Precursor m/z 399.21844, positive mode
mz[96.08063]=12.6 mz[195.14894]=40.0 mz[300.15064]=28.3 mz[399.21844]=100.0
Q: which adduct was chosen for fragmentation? [M+H]+. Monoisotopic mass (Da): 398.2118. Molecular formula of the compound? C22H27FN4O2. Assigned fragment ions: 300.15064 C17H19FN3O+; 195.14894 C11H19N2O+; 96.08063 C6H10N+. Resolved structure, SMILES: Fc1cc2ncccc2cc1C(=O)N(C)C1CCN(CC(=O)N2CCCC2)CC1. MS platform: Orbitrap ID-X. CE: NCE 20%.
